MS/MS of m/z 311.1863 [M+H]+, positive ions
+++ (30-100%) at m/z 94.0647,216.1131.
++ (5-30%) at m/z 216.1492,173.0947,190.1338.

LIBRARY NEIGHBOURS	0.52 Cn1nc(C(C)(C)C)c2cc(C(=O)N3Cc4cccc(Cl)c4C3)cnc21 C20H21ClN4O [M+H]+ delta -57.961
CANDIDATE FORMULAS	C10H26N6O3S (+1.0 ppm), C18H22N4O (-1.1 ppm), C11H19FN10 (+3.9 ppm); 12 CHNOPSFCl formulas within 5 ppm
FORMULA	C18H22N4O
SMILES	C(=O)(Nc1ccc2nc(CC(C)C)[nH]c2c1)C(C)n1cccc1
INSTRUMENT	Orbitrap ID-X
COLLISION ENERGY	60% (normalized)
